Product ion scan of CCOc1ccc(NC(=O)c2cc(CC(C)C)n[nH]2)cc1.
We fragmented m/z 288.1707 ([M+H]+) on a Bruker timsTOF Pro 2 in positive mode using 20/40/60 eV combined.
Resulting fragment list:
[[80.037,5](C4H4N2+) [108.032,11](C5H4N2O+) [151.087,100](C8H11N2O+) [288.171,6](C16H22N3O2+)]
Ion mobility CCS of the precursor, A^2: 177.6
